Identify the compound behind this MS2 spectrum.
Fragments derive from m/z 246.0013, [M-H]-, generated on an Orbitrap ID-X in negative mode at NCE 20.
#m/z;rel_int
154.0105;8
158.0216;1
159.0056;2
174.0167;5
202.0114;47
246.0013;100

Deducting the [M-H]- adduct from the precursor gives 246.0013 + 1.0073 = 247.0086 Da.
Considering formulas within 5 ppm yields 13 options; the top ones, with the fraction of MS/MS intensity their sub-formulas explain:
C5H9ClF2N3O2P -1.3 ppm, 86%
C7H6F5NOS -1.8 ppm, 14%
C12H3F2NO3 +1.9 ppm, 12%
C9H4F3NO4 -2.7 ppm, 100%
C10H5F4NS +2.8 ppm, 2%
The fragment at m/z 174.0167 argues against C5H9ClF2N3O2P, since only C9H4F3NO4 gives a fit, namely C7H3F3NO-.
Looks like C9H4F3NO4 is the answer: fragments fit, -2.7 ppm, RDBE 7.
Annotated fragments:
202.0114 C8H3F3NO2-, loss of carbon dioxide (CO2)
174.0167 C7H3F3NO-, loss of C2O3
154.0105 C7H2F2NO-, loss of C2HFO3
Which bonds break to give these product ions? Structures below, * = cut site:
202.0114 *c1cc2c(C(F)(F)F)cc(=O)[nH]c2o1
Structure: c1(C(F)(F)F)cc(=O)[nH]c2oc(C(=O)O)cc12 (C9H4F3NO4).
